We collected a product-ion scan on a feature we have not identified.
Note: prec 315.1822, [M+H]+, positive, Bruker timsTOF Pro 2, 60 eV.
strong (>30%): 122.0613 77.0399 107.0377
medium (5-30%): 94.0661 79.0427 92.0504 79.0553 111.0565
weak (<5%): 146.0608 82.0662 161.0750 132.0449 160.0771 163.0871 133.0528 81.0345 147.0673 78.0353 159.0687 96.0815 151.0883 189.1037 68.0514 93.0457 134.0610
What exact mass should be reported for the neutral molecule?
314.1743
Can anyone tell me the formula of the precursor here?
C17H23N4O2+
Peak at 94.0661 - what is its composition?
C6H8N+
For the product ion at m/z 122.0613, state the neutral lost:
C10H15N3O
From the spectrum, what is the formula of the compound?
C17H22N4O2
Suggested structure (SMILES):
COc1cccc(CN2CCC(Oc3ncc(C)cn3)CC2)n1
Name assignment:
2-({1-[(6-methoxypyridin-2-yl)methyl]piperidin-4-yl}oxy)-5-methylpyrimidine
